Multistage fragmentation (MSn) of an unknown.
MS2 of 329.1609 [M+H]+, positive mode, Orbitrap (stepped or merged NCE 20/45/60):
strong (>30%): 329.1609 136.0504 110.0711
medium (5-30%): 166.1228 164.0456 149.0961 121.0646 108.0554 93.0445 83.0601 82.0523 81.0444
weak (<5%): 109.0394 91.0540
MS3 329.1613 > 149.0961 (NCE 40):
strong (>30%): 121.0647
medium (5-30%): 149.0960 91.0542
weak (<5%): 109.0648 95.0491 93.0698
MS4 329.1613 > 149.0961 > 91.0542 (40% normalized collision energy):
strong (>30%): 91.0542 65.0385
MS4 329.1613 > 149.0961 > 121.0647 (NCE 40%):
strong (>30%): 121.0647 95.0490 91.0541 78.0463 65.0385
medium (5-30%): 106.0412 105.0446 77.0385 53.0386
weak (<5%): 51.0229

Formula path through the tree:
C17H21N4O3+ -(C7H8N4O2)-> C10H13O+ -(C3H6O)-> C7H7+
C17H21N4O3+ -(C7H8N4O2)-> C10H13O+ -(C2H4)-> C8H9O+
Formula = C17H20N4O3
Smiles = COc1cccc(CCCN2C(=O)NC(Cc3cnc[nH]3)C2=O)c1
